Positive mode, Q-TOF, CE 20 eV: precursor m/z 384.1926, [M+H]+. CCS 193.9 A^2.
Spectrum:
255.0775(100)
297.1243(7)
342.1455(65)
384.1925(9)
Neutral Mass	383.1845
Precursor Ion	C21H26N3O4+
Fragments	342.1455 C18H20N3O4+, 297.1243 C17H17N2O3+, 255.0775 C14H11N2O3+
Neutral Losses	C3H6 (propene) to 342.1455; C4H9NO (morpholine) to 297.1243
Formula	C21H25N3O4
Rdbe	11
Groups	amide, benzene ring, pyridine, morpholine
Smiles	c1nc(OC(C)C)ccc1C(=O)Nc1ccc(C)c(C(=O)N2CCOCC2)c1
